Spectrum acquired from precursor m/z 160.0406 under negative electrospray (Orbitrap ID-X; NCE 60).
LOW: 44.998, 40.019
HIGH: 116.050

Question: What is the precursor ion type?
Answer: [M-H]-
Question: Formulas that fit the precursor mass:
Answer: C9H7NO2 (+1.2 ppm)
Question: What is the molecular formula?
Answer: C9H7NO2
Question: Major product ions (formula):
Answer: 116.050 C8H6N-
Question: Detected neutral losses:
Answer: CO2 (carbon dioxide) to 116.050
Question: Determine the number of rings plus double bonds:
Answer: 7
Question: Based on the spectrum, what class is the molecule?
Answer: Indoles and derivatives / Indolecarboxylic acids and derivatives
Question: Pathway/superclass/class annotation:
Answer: Alkaloids > Tryptophan alkaloids > Simple indole alkaloids
Question: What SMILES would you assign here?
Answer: c12ccccc1cc(C(=O)O)[nH]2
Question: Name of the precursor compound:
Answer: Indole-2-carboxylic acid
Question: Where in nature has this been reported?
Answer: Strychnos cathayensis, Solanum lycopersicum
